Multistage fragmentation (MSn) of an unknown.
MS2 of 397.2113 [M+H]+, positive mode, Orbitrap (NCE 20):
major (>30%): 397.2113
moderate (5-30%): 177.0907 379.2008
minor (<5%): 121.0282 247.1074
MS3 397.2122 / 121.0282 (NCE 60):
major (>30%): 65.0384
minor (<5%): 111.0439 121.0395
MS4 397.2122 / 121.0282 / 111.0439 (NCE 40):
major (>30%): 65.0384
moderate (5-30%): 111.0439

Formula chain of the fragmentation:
C23H29N2O4+, minus C16H24N2O2 gives C7H5O2+
{"formula": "C23H28N2O4", "smiles": "CCCCOc1ccc(C(=O)Nc2ccc(OC)c(N3CCCCC3=O)c2)cc1"}
